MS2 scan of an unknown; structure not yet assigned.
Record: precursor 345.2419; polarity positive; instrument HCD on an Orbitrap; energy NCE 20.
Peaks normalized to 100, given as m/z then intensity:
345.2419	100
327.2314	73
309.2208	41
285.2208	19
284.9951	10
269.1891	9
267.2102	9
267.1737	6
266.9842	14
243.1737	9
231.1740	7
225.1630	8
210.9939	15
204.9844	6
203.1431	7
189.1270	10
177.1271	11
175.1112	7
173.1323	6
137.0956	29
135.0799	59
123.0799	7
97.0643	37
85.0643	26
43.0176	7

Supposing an [M+H]+ ion, M works out to 345.2419 - 1.0073 = 344.2346 Da.
Neutral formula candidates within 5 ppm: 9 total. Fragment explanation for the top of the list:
C16H33N4O2P +1.5 ppm, 55%
C22H32O3 -1.5 ppm, 79%
C15H29FN6O2 +3.0 ppm, 56%
C15H32N6OS -3.5 ppm, 58%
The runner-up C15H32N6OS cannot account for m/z 285.2208, which C22H32O3 explains as C20H29O+.
C22H32O3 (-1.5 ppm, RDBE 7) gives the best fit to the product ions.
Assign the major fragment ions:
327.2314 C22H31O2+, loss of water (H2O)
309.2208 C22H29O+, loss of two waters (H4O2)
285.2208 C20H29O+, loss of C2H4O2
137.0956 C9H13O+, loss of C13H20O2
135.0799 C9H11O+, loss of C13H22O2
97.0643 C6H9O+, loss of C16H24O2
85.0643 C5H9O+, loss of C17H24O2
We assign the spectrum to medrysone, formula C22H32O3, SMILES CC(=O)C1CCC2C3CC(C)C4=CC(=O)CCC4(C)C3C(O)CC12C.
